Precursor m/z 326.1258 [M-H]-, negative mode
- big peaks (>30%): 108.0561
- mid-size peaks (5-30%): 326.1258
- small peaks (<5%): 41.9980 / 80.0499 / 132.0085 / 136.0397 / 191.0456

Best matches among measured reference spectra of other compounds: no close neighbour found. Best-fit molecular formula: C16H17N5O3. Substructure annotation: urea; benzene ring. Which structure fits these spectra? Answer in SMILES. O=C(Nc1ccc2c(c1)OCO2)N1CC(n2cc(C3CC3)nn2)C1. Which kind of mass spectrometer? Orbitrap ID-X. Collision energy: NCE 30.
